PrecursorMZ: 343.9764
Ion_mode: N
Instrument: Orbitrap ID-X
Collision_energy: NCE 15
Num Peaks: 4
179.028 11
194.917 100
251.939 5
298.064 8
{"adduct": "[M-H]-", "formula": "C13H10Cl3N3O2", "precursor_ion": "C13H9Cl3N3O2-", "smiles": "O=C(COc1c(Cl)cc(Cl)cc1Cl)NN=Cc1ccc[nH]1"}
